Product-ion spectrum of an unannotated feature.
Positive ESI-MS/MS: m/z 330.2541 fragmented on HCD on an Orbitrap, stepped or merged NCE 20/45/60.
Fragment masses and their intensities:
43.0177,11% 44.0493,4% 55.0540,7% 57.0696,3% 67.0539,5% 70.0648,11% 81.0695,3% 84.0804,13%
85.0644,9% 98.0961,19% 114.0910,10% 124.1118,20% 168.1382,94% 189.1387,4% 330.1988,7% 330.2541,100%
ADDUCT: [M+H]+
PRECURSOR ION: C20H32N3O+
FRAGMENTS: 168.1382 C10H18NO+; 124.1118 C8H14N+; 98.0961 C6H12N+
DIAGNOSTIC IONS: 84.0804 = tetrahydropyridinium (piperidine type)
FORMULA: C20H31N3O
RDBE: 7
GROUPS: tertiary amine; aniline nitrogen; benzene ring; piperidine; piperazine
SMILES: C1CC(N2CCN(c3ccccc3)CC2)CCN1CC1CCCO1
